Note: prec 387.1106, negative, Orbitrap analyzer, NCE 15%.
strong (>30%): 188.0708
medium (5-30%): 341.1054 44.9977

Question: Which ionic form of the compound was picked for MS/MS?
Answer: [M+HCOO]-
Question: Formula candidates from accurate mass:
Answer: C17H15FN4O3 (-1.2 ppm), C14H24F2O3S2 (-3.2 ppm), C10H15FN10OS (-3.2 ppm), C19H19ClN2O2 (-3.2 ppm); 40 CHNOPSFCl formulas within 5 ppm
Question: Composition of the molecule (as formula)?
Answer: C19H19ClN2O2
Question: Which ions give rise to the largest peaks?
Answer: 341.1054 C19H18ClN2O2-, 188.0708 C11H10NO2-
Question: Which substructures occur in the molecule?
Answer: amide; lactam; benzene ring; aryl chloride
Question: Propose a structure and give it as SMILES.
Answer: Cc1c(Cl)cccc1N1CC(C(=O)NCc2ccccc2)CC1=O
